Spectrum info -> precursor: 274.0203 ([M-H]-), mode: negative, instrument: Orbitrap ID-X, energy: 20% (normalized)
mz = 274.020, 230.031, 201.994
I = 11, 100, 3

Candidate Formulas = C7H11F2NO6S (+0.2 ppm), C9H8F2N3O3P (+1.6 ppm), C8H4F3N5O3 (+3.5 ppm), C10H13NO4S2 (-3.7 ppm), C5H9Cl2F2N7 (+4.1 ppm); 18 CHNOPSFCl formulas within 5 ppm
Formula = C10H13NO4S2
Precursor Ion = C10H12NO4S2-
Smiles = O=C(O)C1CCCN(S(=O)(=O)c2cccs2)C1
